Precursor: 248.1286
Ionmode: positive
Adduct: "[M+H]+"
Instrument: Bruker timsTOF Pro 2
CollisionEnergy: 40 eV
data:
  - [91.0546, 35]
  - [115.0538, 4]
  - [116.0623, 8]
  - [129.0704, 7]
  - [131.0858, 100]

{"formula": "C14H17NO3", "smiles": "C1CCC(C(=O)NCC(=O)OC)c2ccccc21"}
